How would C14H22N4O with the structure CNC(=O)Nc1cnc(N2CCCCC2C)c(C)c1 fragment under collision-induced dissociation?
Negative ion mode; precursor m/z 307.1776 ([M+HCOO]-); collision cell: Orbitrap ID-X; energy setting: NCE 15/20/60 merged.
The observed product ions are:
44.9978:100 121.0645:7 147.0802:15 204.1504:17 261.1714:54
